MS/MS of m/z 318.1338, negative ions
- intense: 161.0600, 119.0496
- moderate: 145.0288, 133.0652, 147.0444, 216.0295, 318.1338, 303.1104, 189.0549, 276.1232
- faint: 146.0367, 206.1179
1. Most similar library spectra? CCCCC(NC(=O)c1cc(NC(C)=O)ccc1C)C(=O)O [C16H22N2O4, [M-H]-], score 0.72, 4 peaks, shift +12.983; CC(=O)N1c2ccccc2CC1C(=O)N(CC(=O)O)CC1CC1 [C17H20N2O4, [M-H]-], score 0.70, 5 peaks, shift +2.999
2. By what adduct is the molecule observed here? [M-H]-
3. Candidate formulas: C15H23F2NO2S (-2.1 ppm), C7H23Cl2N9O (+2.6 ppm), C8H20F3N7OS (+2.7 ppm), C17H21NO5 (-2.8 ppm); 16 CHNOPSFCl formulas within 5 ppm
4. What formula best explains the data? C17H21NO5
5. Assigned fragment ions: 161.0600 C10H9O2-, 147.0444 C9H7O2-, 145.0288 C9H5O2-, 133.0652 C9H9O-, 119.0496 C8H7O-
6. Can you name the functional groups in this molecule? lactam, ketone, phenol, benzene ring
7. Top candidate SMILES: CCOCCCN1C(=O)C(O)=C(C(C)=O)C1c1ccc(O)cc1
8. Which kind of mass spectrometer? Orbitrap ID-X
9. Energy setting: NCE 45
